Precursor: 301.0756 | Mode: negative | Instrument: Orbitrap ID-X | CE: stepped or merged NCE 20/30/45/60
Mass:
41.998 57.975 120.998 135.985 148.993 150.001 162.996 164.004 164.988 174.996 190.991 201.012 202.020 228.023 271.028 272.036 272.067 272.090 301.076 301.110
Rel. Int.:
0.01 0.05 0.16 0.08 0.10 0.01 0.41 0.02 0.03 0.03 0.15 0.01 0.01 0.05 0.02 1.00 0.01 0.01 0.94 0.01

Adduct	[M-H]-
Formula	C14H14N4O2S
Rdbe	10
Smiles	CCOc1ccc2nc(NC(=O)c3ccnn3C)sc2c1
